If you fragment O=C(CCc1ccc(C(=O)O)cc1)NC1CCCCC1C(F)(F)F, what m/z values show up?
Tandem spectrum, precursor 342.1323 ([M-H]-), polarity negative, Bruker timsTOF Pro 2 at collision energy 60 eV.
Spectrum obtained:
strong (>30%): 77.039 [C6H5-] 146.061 [C9H8NO-]
medium (5-30%): 92.052 103.055 [C8H7-] 106.065 [C7H8N-] 128.053 129.052 [C7H7F2-] 130.068 132.044 144.045 [C9H6NO-] 218.098
weak (<5%): 238.126
Collision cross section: 178.7
